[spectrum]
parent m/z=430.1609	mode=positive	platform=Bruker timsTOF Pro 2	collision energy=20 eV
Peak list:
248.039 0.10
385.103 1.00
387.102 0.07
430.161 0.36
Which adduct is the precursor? [M+H]+
What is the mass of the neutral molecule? 429.1522
Precursor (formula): C22H25FN3O3S+
Determine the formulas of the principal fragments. 385.103 C20H18FN2O3S+, 248.039 C12H10NO3S+
Which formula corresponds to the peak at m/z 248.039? C12H10NO3S+
Observed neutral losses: C2H7N (dimethylamine or ethylamine) to 385.103
Which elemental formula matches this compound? C22H24FN3O3S
How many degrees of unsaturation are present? 12
Which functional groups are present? amide, methoxy, tertiary amine, benzene ring, thiazole, aryl fluoride
Predicted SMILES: CN(C)C(CNC(=O)c1csc(-c2ccc(OC)c(OC)c2)n1)c1cccc(F)c1
